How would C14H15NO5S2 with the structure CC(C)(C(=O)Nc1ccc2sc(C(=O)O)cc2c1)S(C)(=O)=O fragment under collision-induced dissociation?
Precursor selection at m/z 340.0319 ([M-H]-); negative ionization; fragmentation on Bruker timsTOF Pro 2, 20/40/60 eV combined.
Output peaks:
174.002 100 C9H4NOS-
340.032 90 C14H14NO5S2-
121.033 21 C4H9O2S-
260.039 17 C13H10NO3S-
216.049 14 C12H10NOS-
78.986 14 CH3O2S-
217.992 13 C10H4NO3S-
106.010 8 C3H6O2S-
296.042 3 C13H14NO3S2-
214.033 2 C12H8NOS-
CCS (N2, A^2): 179.3
